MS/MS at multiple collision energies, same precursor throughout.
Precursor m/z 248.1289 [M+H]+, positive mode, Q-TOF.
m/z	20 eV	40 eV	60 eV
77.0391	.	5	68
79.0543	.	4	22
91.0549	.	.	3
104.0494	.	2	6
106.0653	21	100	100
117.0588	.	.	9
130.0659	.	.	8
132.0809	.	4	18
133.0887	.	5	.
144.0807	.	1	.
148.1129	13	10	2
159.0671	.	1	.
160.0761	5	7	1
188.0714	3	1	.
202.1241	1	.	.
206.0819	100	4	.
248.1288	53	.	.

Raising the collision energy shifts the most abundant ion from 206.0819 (C11H12NO3+) to 106.0653 (C7H8N+).
FRAGMENTS	206.0819 C11H12NO3+; 148.1129 C10H14N+; 132.0809 C9H10N+; 106.0653 C7H8N+; 79.0543 C6H7+; 77.0391 C6H5+
FORMULA	C14H17NO3
SMILES	CC(C)c1ccc(N2CC(C(=O)O)CC2=O)cc1
